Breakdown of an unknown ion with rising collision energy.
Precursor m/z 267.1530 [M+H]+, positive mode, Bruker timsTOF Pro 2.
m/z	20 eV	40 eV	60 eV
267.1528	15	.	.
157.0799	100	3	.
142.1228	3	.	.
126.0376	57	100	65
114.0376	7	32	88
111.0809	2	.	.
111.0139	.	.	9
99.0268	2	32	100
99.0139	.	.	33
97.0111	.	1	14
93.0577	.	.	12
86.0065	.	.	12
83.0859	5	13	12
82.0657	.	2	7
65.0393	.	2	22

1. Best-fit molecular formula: C14H22N2OS
2. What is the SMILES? C1CCC(CC(=O)N(C)Cc2ncc(CC)s2)C1
3. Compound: 2-cyclopentyl-N-[(5-ethyl-1,3-thiazol-2-yl)methyl]-N-methylacetamide
